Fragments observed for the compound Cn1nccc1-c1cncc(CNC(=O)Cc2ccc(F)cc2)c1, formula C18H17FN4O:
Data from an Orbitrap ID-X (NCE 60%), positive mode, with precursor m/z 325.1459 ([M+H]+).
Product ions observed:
91.0538 5
92.0490 9
109.0443 100
118.0646 18
131.0599 8
143.0725 5
144.0678 6
145.0756 50
155.0598 8
157.0630 12
160.0865 8
162.1023 4
171.0788 6
172.0865 76
173.0944 22
174.0899 7
187.0975 25
189.1131 60
211.0977 5
325.1455 5
